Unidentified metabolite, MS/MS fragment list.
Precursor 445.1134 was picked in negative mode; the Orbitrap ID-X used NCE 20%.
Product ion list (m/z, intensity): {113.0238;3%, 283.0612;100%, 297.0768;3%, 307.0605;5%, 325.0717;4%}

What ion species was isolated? [M-H]-
Which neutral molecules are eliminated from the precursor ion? C6H10O5 (an anhydrohexose) to 283.0612
Proposed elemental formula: C22H22O10
Molecular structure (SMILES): COc1cc(OC2OC(CO)C(O)C(O)C2O)c2c(c1)C(=O)c1cc(C)cc(O)c1C2=O
Substance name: Rheochrysin
